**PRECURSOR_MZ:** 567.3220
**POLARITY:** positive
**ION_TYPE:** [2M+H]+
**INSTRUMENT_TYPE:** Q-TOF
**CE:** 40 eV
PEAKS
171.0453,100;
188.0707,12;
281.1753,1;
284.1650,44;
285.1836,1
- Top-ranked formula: C18H21NO2
- Main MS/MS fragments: 284.1650 C18H22NO2+, 188.0707 C11H10NO2+, 171.0453 C11H7O2+
- Identify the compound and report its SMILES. CC(C)(CNC(=O)c1cccc2cc(O)ccc12)C1CC1
